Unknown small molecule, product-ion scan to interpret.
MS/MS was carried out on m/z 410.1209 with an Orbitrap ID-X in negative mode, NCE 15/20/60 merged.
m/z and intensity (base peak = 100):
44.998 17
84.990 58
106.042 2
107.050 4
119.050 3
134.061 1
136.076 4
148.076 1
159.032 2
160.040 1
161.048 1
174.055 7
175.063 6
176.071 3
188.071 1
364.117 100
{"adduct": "[M+HCOO]-", "formula": "C19H18F3NO3", "smiles": "CN(Cc1cccc(O)c1)C(=O)C1CC1c1ccccc1OC(F)(F)F"}
